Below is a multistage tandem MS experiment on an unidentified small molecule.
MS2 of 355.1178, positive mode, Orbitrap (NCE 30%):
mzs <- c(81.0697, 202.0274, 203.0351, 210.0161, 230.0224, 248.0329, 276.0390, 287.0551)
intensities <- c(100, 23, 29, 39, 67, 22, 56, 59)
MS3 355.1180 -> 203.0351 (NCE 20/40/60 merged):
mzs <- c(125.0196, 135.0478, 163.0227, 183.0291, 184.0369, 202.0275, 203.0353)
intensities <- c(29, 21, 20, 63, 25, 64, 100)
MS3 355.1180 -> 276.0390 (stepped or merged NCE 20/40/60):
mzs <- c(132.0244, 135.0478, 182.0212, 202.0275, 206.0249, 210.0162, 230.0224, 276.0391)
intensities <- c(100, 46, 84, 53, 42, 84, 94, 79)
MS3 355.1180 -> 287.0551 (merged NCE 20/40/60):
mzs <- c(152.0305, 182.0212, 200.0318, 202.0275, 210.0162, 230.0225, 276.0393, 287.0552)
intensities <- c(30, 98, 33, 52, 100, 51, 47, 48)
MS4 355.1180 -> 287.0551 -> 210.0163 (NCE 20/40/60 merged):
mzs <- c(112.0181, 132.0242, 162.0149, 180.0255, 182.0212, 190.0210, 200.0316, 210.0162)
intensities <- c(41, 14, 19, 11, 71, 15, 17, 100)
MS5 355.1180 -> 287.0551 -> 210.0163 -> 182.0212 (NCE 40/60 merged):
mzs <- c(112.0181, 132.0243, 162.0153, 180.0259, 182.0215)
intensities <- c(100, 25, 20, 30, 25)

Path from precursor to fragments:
C16H15F4N4O+ -(C3H10FN)-> C13H5F3N3O+
C16H15F4N4O+ -(C5H8)-> C11H7F4N4O+
Question: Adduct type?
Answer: [M+H]+
Question: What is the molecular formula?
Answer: C16H14F4N4O
Question: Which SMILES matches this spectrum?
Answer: CC1=CCN(C(=O)c2nnn(-c3ccc(F)cc3)c2C(F)(F)F)CC1
